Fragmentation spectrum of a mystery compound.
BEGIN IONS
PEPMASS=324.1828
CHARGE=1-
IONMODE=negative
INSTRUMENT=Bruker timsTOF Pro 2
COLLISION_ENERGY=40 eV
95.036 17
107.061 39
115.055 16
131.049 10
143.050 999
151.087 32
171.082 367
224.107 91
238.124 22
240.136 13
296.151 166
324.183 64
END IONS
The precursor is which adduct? [M-H]-. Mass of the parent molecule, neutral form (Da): 325.1903. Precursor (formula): C18H22N5O-. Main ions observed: 296.151 C16H18N5O-; 171.082 C12H11O-; 143.050 C10H7O-. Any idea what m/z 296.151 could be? C16H18N5O-. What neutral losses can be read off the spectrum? C2H4 (ethylene) to 296.151. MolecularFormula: C18H23N5O. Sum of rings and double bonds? 10. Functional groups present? amide, benzene ring, piperidine. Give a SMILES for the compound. Cc1ccccc1C1(C(=O)N2CCCC(c3nnn[nH]3)C2)CCC1.
